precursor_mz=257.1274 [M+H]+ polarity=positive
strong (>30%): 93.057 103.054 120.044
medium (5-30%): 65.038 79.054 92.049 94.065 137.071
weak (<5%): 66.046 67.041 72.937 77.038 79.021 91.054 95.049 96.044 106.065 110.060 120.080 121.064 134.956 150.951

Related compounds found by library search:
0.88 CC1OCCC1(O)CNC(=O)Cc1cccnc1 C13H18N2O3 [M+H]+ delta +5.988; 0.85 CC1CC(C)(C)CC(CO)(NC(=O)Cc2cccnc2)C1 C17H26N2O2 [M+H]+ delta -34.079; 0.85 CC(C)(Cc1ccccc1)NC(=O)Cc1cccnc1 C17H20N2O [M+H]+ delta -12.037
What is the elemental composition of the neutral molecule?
C15H16N2O2
What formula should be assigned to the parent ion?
C15H17N2O2+
Resolved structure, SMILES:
O=C(Cc1cccnc1)NC(CO)c1ccccc1
Which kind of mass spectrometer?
Orbitrap ID-X
Which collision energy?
60% (normalized)
